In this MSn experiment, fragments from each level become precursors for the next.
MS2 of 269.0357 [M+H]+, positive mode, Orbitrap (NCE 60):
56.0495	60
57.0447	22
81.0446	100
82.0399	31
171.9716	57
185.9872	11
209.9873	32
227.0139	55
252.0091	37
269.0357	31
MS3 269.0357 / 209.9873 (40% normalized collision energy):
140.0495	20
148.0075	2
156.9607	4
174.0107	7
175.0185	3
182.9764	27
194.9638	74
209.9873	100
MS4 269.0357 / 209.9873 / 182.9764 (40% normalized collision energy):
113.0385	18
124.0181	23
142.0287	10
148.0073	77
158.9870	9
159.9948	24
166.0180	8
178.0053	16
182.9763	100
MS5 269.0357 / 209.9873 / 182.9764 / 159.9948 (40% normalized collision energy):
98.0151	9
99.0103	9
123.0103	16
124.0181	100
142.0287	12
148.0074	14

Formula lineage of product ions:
C11H11Cl2N4+, minus CH5N3 gives C10H6Cl2N+, minus CHN gives C9H5Cl2+
What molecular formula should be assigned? C11H10Cl2N4. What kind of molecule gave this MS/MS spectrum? Organoheterocyclic compounds > Diazines > Pyrimidines and pyrimidine derivatives. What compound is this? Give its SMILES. n1c(-c2cccc(Cl)c2Cl)cc(NC)nc1N.
